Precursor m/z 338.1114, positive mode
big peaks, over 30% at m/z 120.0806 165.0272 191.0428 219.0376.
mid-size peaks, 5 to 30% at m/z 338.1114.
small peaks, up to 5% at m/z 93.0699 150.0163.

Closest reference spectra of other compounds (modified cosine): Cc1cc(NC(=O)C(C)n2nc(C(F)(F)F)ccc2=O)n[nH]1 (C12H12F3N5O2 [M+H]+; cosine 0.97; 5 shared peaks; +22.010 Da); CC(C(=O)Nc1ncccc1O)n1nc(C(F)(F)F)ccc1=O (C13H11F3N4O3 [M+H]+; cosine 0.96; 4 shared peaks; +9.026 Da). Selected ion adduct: [M+H]+. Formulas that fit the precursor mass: C16H14F3N3O2 (+0.9 ppm), C13H24ClN3OS2 (-2.4 ppm), C8H21F2N5O3S2 (-3.8 ppm), C15H19ClF3NO2 (-4.5 ppm); 37 CHNOPSFCl formulas within 5 ppm. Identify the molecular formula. C16H14F3N3O2. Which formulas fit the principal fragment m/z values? 219.0376 C8H6F3N2O2+; 191.0428 C7H6F3N2O+; 165.0272 C5H4F3N2O+; 120.0806 C8H10N+; 93.0699 C7H9+. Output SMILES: O=C(C(C)n1nc(C(F)(F)F)ccc1=O)N1Cc2ccccc2C1. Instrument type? Orbitrap ID-X. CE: merged NCE 15/20/60.
